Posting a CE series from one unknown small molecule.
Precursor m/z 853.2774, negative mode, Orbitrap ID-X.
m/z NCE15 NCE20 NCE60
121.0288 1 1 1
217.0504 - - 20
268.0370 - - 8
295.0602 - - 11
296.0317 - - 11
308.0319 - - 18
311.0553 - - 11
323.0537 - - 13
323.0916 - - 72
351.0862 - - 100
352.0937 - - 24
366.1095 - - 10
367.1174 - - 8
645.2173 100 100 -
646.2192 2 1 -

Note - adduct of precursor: [M+HCOO]-
Can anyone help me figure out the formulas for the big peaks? 645.2173 C32H37O14-; 366.1095 C21H18O6-
Formula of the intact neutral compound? C38H48O19
Proposed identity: Epimedin B
Canonical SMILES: COc1ccc(-c2oc3c(CC=C(C)C)c(OC4OC(CO)C(O)C(O)C4O)cc(O)c3c(=O)c2OC2OC(C)C(O)C(O)C2OC2OCC(O)C(O)C2O)cc1
